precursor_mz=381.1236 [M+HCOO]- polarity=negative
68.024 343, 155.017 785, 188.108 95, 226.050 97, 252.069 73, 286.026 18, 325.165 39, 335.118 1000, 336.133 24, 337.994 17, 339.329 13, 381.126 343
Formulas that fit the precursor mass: C15H20N4O3S (-0.6 ppm), C17H21ClN2O3 (+3.9 ppm), C15H23ClF2N2S (+4.6 ppm), C14H25ClN2O3S (-6.1 ppm); 65 CHNOPSFCl formulas within 10 ppm. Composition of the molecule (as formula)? C15H20N4O3S. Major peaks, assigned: 335.118 C15H19N4O3S-; 252.069 C12H14NO3S-; 155.017 C7H7O2S-; 68.024 C2H2N3-. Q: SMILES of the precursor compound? Cc1cccc(S(=O)(=O)N2CCCC(O)(Cn3ccnn3)C2)c1. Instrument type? Bruker timsTOF Pro 2. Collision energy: 20/40/60 eV combined. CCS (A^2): 181.3.
